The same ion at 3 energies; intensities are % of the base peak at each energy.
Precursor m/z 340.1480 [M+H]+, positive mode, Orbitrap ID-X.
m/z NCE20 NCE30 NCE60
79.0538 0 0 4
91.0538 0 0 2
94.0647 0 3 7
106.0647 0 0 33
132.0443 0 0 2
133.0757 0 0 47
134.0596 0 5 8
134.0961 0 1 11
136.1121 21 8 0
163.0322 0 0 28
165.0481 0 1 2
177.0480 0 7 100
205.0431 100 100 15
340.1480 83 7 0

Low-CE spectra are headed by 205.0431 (C10H9N2OS+); high-CE spectra are headed by 177.0480 (C9H9N2S+).
{"formula": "C19H21N3OS", "smiles": "Cc1cccc2[nH]c(SCC(=O)N(c3ccccc3)C(C)C)nc12"}
